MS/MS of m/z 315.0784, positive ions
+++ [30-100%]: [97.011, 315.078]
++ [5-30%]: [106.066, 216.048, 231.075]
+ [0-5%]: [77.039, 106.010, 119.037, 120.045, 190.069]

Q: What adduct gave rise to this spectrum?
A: [M+H]+
Q: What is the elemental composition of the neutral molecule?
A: C14H13F3N2OS
Q: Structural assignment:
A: O=C(NCC(F)(F)F)c1ccc(NCc2cccs2)cc1
Q: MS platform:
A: Bruker timsTOF Pro 2
Q: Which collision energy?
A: 20/40/60 eV combined
Q: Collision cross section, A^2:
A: 173.1
